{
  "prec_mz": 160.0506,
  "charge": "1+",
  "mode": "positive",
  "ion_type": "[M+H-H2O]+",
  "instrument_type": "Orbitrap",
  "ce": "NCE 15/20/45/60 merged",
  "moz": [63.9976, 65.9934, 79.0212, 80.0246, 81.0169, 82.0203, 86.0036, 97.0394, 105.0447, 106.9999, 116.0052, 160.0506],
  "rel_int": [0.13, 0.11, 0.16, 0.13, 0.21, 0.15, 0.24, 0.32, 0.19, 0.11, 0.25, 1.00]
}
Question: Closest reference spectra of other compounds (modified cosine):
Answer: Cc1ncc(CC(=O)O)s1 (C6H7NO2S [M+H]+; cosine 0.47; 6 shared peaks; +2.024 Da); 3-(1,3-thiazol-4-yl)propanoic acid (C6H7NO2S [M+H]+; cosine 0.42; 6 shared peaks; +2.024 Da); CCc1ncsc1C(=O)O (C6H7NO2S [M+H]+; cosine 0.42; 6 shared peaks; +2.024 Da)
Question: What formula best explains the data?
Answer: C8H7N3O2
Question: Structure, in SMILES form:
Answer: Cc1nn2cccnc2c1C(=O)O
